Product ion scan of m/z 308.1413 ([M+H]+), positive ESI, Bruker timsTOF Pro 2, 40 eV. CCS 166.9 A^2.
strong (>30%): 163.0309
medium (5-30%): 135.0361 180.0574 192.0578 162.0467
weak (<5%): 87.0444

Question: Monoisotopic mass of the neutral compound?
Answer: 307.1332
Question: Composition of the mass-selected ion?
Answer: C15H19FN3O3+
Question: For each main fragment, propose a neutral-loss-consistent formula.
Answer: 192.0578 C9H7FN3O+; 180.0574 C8H7FN3O+; 163.0309 C8H4FN2O+; 162.0467 C8H5FN3+; 135.0361 C7H4FN2+
Question: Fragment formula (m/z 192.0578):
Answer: C9H7FN3O+
Question: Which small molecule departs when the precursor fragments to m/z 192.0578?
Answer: C6H12O2
Question: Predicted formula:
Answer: C15H18FN3O3
Question: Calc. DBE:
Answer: 8
Question: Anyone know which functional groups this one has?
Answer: ester, amide, methoxy, pyridine, imidazole, aryl fluoride
Question: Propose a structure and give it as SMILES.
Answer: COC(=O)CCN(C(=O)c1nc2ccccn2c1F)C(C)C
